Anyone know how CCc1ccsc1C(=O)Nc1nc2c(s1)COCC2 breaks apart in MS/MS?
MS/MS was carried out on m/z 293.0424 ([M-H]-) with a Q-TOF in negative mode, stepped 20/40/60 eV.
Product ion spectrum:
125.018 23
150.997 74
179.026 3
179.030 5
263.032 100
293.043 15
CCS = 170.5
